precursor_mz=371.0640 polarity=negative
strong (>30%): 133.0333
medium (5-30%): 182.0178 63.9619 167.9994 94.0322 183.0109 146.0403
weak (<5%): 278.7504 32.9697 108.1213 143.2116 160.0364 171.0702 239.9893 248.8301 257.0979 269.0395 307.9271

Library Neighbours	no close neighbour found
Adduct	[M-H]-
Formula	C16H18ClFN2O3S
Fragments	182.0178 C9H6ClFN-; 146.0403 C9H5FN-; 133.0333 C5H9O2S-; 63.9619 O2S-
Rdbe	8
Smiles	c1[nH]c2cc(F)c(Cl)cc2c1CCNC(=O)C1CCCS(=O)(=O)C1
Instrument	Bruker timsTOF Pro 2
Collision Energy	60 eV
Ccs	201.7
